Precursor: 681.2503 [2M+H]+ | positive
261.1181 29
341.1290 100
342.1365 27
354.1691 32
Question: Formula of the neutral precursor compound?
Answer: C19H17FN2O3
Question: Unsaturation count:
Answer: 12
Question: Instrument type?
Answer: Bruker timsTOF Pro 2
Question: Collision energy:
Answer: 60 eV
Question: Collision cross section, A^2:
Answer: 241.3
